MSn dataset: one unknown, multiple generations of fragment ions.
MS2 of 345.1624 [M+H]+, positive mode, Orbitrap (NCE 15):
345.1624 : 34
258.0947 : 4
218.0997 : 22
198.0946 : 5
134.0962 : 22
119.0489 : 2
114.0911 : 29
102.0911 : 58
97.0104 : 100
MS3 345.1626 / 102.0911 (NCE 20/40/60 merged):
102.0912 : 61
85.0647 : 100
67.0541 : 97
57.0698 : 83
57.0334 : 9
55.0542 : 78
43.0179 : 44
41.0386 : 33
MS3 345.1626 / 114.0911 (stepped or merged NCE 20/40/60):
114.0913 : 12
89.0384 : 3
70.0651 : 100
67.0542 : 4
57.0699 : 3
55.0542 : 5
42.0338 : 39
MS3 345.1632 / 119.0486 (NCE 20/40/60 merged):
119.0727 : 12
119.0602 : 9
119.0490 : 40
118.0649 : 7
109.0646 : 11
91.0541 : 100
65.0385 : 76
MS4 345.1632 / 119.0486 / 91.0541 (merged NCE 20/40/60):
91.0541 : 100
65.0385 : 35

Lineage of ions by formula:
C19H25N2O2S+, minus C14H13NOS gives C5H12NO+
C19H25N2O2S+, minus C13H13NOS gives C6H12NO+
C19H25N2O2S+, minus C11H18N2OS gives C8H7O+, minus CO gives C7H7+
{"formula": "C19H24N2O2S", "smiles": "Cc1ccc(NC(=O)N(Cc2cccs2)C2CCOCC2)cc1C"}
